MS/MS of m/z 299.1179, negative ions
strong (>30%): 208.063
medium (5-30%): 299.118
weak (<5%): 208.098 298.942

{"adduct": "[M-H]-", "candidate_formulas": "C10H22F2N4S2 (-0.7 ppm), C13H13FN8 (+1.5 ppm), C12H17F5N2O (-3.1 ppm), C20H16N2O (-3.6 ppm), C12H23ClF2N2S (+4.4 ppm); 18 CHNOPSFCl formulas within 5 ppm", "formula": "C20H16N2O", "smiles": "Oc1ccc(-c2nc3ccccc3n2Cc2ccccc2)cc1", "instrument": "Orbitrap ID-X", "collision_energy": "NCE 30%"}
